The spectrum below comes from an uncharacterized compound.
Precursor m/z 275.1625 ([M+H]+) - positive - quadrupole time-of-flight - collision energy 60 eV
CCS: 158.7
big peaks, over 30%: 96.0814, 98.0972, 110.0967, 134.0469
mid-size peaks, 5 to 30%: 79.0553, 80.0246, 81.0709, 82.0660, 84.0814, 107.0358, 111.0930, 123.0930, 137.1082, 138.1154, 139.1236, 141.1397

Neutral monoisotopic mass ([M+H]+): 275.1625 - 1.0073 = 274.1552 Da
How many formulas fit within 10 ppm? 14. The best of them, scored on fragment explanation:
C10H19FN6O2 -0.5 ppm, 81%
C11H23N4O2P -2.3 ppm, 81%
C13H18N6O +3.7 ppm, 100%
best_formula=C13H18N6O ppm_error=+3.7 rdbe=8
Assign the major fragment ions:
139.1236 C8H15N2+, loss of C5H4N4O
137.1082 C8H13N2+, loss of C5H6N4O
134.0469 C5H4N5+, loss of C8H15NO
110.0967 C7H12N+, loss of C6H7N5O
107.0358 C4H3N4+, loss of C9H16N2O
98.0972 C6H12N+, loss of C7H7N5O
96.0814 C6H10N+, loss of C7H9N5O
84.0814 C5H10N+, loss of C8H9N5O; tetrahydropyridinium (piperidine type)
82.0660 C5H8N+, loss of C8H11N5O
These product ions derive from N#Cc1ncn(CC(=O)N2CCN3CCCCC3C2)n1, molecular formula C13H18N6O.
Any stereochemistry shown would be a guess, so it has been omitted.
